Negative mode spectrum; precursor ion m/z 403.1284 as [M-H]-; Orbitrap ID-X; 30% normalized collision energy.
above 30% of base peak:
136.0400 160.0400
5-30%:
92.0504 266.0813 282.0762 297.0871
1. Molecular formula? C23H20N2O5
2. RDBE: 15
3. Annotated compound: bentiromide
4. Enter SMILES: O=C(O)c1ccc(NC(=O)C(Cc2ccc(O)cc2)NC(=O)c2ccccc2)cc1
